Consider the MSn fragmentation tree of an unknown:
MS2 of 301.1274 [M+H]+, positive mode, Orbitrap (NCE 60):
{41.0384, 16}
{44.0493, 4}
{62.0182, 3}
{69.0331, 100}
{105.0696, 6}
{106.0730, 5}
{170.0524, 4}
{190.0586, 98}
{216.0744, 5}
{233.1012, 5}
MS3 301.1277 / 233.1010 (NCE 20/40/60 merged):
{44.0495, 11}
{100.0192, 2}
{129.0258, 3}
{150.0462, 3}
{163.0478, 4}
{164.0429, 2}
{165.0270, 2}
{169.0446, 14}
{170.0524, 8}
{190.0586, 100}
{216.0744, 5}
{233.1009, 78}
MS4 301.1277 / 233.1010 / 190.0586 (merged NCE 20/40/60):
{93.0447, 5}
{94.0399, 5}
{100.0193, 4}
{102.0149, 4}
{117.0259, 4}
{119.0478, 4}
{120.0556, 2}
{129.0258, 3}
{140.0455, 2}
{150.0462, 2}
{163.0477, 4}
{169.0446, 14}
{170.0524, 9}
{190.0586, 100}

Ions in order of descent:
C13H16F3N4O+, minus C4H4O gives C9H12F3N4+, minus C2H5N gives C7H7F3N3+
{"formula": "C13H15F3N4O", "smiles": "C1CN(C(=O)C2CC2)CCN1c1nccc(C(F)(F)F)n1"}
